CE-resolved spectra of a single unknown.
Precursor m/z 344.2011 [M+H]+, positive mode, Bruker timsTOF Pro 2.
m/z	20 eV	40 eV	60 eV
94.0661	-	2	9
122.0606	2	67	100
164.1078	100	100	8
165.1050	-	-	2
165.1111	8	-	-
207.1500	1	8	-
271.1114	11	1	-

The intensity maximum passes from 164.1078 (C10H14NO+) at low energy to 122.0606 (C7H8NO+) at high energy.
{"fragments": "271.1114 C12H19N2O3S+; 164.1078 C10H14NO+; 122.0606 C7H8NO+", "formula": "C16H29N3O3S", "smiles": "CCN(CC)S(=O)(=O)CCNC(=O)c1cc(C)n(C(C)C)c1C"}
